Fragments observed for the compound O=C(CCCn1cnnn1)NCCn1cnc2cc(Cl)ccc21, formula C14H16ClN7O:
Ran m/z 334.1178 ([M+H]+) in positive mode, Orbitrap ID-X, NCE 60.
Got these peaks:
69.0332 100
112.0755 99
84.0805 39
153.0214 28
44.0494 21
94.0284 14
137.0708 10
69.0696 8
70.0285 8
41.0385 8
68.0492 8
82.0649 7
42.0337 6
86.0598 6
56.0493 6
111.0550 6
179.0371 4
67.0539 4
83.0600 3
139.0864 3
